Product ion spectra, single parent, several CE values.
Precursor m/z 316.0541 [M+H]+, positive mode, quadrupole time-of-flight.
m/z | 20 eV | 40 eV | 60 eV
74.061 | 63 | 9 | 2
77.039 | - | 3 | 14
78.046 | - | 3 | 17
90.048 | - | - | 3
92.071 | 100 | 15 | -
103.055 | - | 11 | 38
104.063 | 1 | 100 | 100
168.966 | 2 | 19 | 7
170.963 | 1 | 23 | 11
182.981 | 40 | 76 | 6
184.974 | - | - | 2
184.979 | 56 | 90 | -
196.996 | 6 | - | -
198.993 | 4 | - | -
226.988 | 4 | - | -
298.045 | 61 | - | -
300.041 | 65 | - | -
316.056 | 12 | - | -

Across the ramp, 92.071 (C3H10NO2+) is the base peak at the low end and 104.063 (C8H8+) at the high end.
For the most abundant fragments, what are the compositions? 298.045 C13H17BrNO2+, 182.981 C8H8Br+, 168.966 C7H6Br+, 104.063 C8H8+, 103.055 C8H7+, 92.071 C3H10NO2+, 78.046 C6H6+, 77.039 C6H5+. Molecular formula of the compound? C13H18BrNO3. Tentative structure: CC(CC(=O)NC(CO)CO)c1ccccc1Br.
